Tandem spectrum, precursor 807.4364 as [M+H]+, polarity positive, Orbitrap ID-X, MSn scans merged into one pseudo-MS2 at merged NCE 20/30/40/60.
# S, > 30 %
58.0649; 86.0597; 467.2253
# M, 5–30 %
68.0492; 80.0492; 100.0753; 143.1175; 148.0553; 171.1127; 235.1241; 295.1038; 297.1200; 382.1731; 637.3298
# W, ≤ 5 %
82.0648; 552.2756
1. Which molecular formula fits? C42H56F2N8O6
2. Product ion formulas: 637.3298 C37H42FN6O3+; 467.2253 C26H29F2N4O2+; 382.1731 C22H22F2N3O+; 297.1200 C18H15F2N2+; 143.1175 C7H15N2O+; 86.0597 C4H8NO+; 68.0492 C4H6N+; 58.0649 C3H8N+
3. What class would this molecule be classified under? Amino acids, peptides, and analogues
4. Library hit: Birinapant
5. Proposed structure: c1cc(F)cc2[nH]c(-c3[nH]c4cc(F)ccc4c3CC3CC(O)CN3C(=O)C(CC)NC(=O)C(C)NC)c(CC3CC(O)CN3C(=O)C(CC)NC(=O)C(C)NC)c12
